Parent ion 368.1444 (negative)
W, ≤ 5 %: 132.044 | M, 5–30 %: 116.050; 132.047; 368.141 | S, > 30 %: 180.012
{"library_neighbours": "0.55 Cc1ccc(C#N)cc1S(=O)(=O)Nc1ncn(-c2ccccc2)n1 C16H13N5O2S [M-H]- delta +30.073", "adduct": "[M-H]-", "candidate_formulas": "C20H23N3O2S (+1.6 ppm), C10H21F2N9O2S (+2.6 ppm), C11H24ClN7O5 (-2.9 ppm), C17H22ClF2N5 (-4.1 ppm), C16H27Cl2F2N3 (-9.0 ppm); 77 CHNOPSFCl formulas within 10 ppm", "formula": "C20H23N3O2S", "smiles": "Cc1cc(S(=O)(=O)N2CCC(Nc3cccc(C)c3)CC2)ccc1C#N", "instrument": "Bruker timsTOF Pro 2", "collision_energy": "20 eV", "ccs": "190.2"}
